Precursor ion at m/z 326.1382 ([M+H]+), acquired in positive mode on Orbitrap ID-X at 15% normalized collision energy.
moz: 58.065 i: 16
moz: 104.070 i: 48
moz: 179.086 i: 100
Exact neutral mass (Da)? 325.1314. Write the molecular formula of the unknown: C19H19NO4. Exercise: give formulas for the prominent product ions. 179.086 C14H11+; 104.070 C4H10NO2+; 58.065 C3H8N+. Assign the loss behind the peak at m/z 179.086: C5H9NO4. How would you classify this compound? Fluorenes. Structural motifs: carboxylic acid, carbamate, benzene ring. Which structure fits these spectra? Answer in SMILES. CC(C(=O)O)N(C)C(=O)OCC1c2ccccc2-c2ccccc21. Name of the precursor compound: Fmoc-N-Me-Ala-OH.
